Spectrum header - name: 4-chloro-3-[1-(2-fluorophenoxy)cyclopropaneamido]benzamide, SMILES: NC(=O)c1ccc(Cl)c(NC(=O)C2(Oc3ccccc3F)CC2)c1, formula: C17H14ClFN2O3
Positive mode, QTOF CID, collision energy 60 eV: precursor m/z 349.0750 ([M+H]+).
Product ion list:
77.0393 407
103.0547 755 C8H7+
108.9844 173 C6H2Cl+
109.0454 225 C7H6F+
123.9951 129 C6H3ClN+
128.0500 160 C9H6N+
129.0574 124 C9H7N+
130.0655 999 C9H8N+
136.9791 262 C7H2ClO+
141.0222 119
164.0265 213 C9H7ClN+
Ion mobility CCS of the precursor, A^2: 186.2
